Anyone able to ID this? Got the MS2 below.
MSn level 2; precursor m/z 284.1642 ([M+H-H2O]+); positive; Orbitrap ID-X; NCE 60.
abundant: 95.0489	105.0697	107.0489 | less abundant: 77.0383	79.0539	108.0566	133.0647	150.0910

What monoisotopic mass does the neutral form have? 301.1678
Identify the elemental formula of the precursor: C18H22NO2+
For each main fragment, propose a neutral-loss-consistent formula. 150.0910 C9H12NO+, 133.0647 C9H9O+, 108.0566 C7H8O+, 107.0489 C7H7O+, 105.0697 C8H9+, 95.0489 C6H7O+, 79.0539 C6H7+, 77.0383 C6H5+
Note: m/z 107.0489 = C7H7O+
Mass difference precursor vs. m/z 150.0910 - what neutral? C9H10O
Any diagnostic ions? 77.0383 = phenyl
Assigned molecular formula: C18H23NO3
Count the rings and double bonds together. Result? 8
To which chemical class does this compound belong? Phenylpropanes
functional_groups: phenol, alcohol, secondary amine, benzene ring
Translate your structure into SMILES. c1ccc(OCC(C)NC(C)C(O)c2ccc(O)cc2)cc1
Any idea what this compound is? isoxsuprine
